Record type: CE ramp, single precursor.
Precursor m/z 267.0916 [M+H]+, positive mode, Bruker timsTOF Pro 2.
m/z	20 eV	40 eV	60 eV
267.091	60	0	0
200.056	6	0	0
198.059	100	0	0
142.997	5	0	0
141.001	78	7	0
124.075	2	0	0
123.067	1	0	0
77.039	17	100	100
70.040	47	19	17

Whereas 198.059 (C9H12NO2S+) is the most intense fragment under gentle conditions, 77.039 (C6H5+) prevails under harsh ones.
fragments	198.059 C9H12NO2S+, 141.001 C6H5O2S+, 77.039 C6H5+, 70.040 C2H4N3+
formula	C11H14N4O2S
smiles	n1cnn(CC(C)NS(=O)(=O)c2ccccc2)c1
